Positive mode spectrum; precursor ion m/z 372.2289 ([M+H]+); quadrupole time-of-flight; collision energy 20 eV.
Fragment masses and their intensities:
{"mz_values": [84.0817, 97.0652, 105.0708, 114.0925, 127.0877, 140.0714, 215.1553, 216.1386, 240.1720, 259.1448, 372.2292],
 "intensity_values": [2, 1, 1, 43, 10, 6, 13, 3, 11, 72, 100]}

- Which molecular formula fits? C21H29N3O3
- Write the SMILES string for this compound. O=C(CCc1ccccc1)N1CCC(NC(=O)N2CCC3(COC3)C2)CC1
